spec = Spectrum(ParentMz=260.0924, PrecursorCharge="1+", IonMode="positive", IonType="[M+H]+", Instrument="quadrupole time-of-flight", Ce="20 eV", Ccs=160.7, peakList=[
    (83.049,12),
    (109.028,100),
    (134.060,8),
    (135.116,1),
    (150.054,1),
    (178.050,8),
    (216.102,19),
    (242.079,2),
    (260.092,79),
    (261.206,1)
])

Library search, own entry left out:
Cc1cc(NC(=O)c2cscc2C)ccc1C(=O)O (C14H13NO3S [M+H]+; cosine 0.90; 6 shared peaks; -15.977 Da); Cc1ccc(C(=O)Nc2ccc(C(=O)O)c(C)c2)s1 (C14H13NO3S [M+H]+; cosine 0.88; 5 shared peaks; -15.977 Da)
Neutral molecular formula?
C14H13NO4
Give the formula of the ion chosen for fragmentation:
C14H14NO4+
Product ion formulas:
216.102 C13H14NO2+; 109.028 C6H5O2+; 83.049 C5H7O+
Structure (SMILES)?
Cc1cc(NC(=O)c2ccoc2C)ccc1C(=O)O
What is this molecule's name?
2-methyl-4-(2-methylfuran-3-amido)benzoic acid
